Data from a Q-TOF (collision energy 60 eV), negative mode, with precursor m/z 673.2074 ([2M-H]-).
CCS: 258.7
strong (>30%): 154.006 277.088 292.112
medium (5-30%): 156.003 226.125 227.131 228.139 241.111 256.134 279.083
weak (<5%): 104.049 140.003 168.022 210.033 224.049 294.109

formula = C17H20ClNO4
smiles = C1=CCCC(C(=O)NC(C(=O)O)c2ccc(OC)c(Cl)c2)CC1
